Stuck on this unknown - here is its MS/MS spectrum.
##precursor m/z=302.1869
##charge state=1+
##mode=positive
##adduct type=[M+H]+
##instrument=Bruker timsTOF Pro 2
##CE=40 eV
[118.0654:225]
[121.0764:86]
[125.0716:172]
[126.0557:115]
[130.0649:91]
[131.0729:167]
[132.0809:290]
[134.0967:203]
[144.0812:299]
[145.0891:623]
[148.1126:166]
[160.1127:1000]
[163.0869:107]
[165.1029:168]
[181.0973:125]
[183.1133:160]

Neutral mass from [M+H]+: 302.1869 - 1.0073 = 301.1796 Da.
The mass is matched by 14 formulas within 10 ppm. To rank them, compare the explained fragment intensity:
C17H23N3O2 +2.0 ppm, 100%
C10H20FN9O +7.1 ppm, 83%
C8H25FN7O2P +1.6 ppm, 81%
C10H23N9S -0.3 ppm, 51%
The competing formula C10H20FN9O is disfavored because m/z 126.0557, explained by C17H23N3O2 as C6H8NO2+, is not a subformula ion of it.
The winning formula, C17H23N3O2, shows a +2.0 ppm deviation and RDBE 8.
Here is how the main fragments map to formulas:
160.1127 C11H14N+, loss of C6H10N2O2
145.0891 C10H11N+, loss of C7H13N2O2
144.0812 C10H10N+, loss of C7H14N2O2
132.0809 C9H10N+, loss of C8H14N2O2
118.0654 C8H8N+, loss of C9H16N2O2
Annotated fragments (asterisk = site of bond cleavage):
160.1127 *Cc1ccccc1N(C)CC(*)C
145.0891 *c1ccccc1N(C)CC(*)C
144.0812 *c1ccccc1N(C)CC(*)C
132.0809 *Cc1ccccc1N(C)C*
Result: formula C17H23N3O2, SMILES O=C1CC(C(=O)N2Cc3ccccc3N(C)CC2C)CCN1
